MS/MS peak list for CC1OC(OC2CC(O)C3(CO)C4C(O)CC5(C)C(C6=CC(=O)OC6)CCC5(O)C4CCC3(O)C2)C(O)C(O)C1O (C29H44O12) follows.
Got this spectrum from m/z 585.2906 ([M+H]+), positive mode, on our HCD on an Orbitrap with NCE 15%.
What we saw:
# Peak m/z,Height %,ion
85.0280,34.6,C4H5O2+
111.0438,30.8,C6H7O2+
129.0543,77.2,C6H9O3+
157.1010,39.4,C12H13+
337.1798,87.6,
355.1900,79.9,C22H27O4+
367.1905,47.2,C23H27O4+
373.2008,85.4,C22H29O5+
385.2013,90.8,C23H29O5+
403.2122,100.0,C23H31O6+
421.2222,27.0,C23H33O7+
439.2338,44.9,C23H35O8+
